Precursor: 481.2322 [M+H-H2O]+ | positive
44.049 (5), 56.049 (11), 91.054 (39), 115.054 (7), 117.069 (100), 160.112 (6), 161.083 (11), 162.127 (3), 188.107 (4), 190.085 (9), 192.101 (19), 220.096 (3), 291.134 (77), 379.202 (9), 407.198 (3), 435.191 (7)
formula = C27H34N2O7
precursor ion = C27H33N2O6+
rdbe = 12
class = Organic acids and derivatives > Carboxylic acids and derivatives > Amino acids, peptides, and analogues
groups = carboxylic acid; ester; amide; methoxy; secondary amine; benzene ring
smiles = CCOC(=O)C(CCc1ccccc1)NC(C)C(=O)N1Cc2cc(OC)c(OC)cc2CC1C(=O)O
name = Moexipril
instrument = Orbitrap ID-X
collision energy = stepped or merged NCE 20/30/60
